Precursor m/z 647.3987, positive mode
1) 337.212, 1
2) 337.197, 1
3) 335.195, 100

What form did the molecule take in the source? [2M+Na]+. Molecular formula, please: C16H28N2O4. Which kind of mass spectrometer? Bruker timsTOF Pro 2. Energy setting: 40 eV. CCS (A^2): 241.5.
